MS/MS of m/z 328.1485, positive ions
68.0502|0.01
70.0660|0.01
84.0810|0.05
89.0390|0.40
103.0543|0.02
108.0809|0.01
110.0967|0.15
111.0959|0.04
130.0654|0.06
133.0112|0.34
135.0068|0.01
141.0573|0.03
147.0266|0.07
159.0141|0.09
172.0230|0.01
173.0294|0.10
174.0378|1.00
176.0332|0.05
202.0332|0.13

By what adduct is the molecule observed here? [M+H]+
Give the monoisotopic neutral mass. 327.1405
Anyone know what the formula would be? C18H21N3OS
MS2 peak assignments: 202.0332 C11H8NOS+, 174.0378 C10H8NS+, 173.0294 C10H7NS+, 110.0967 C7H12N+, 89.0390 C7H5+
In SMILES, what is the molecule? Cc1nc(-c2ccc(C(=O)N3CC(N4CCCC4)C3)cc2)cs1
Instrument: Bruker timsTOF Pro 2
Collision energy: 60 eV
CCS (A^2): 187.1
